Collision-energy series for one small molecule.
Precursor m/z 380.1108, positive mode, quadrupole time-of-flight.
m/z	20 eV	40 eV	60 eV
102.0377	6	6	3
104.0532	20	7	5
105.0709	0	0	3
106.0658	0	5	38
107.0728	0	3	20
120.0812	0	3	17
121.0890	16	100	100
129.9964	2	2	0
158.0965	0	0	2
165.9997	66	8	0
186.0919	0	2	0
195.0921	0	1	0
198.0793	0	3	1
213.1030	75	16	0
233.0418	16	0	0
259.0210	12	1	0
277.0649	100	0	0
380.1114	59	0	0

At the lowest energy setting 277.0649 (C13H13N2O3S+) is the base peak; at the highest, 121.0890 (C8H11N+) is.
{"adduct": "[M+H]+", "fragments": "277.0649 C13H13N2O3S+, 213.1030 C13H13N2O+, 165.9997 C4H8NO2S2+, 121.0890 C8H11N+, 120.0812 C8H10N+, 107.0728 C7H9N+, 106.0658 C7H8N+, 104.0532 C4H10NS+", "formula": "C17H21N3O3S2", "smiles": "Cc1ccc(NC(=O)c2cc(S(=O)(=O)N3CCSCC3)c[nH]2)cc1C", "name": "N-(3,4-dimethylphenyl)-4-(thiomorpholine-4-sulfonyl)-1H-pyrrole-2-carboxamide"}
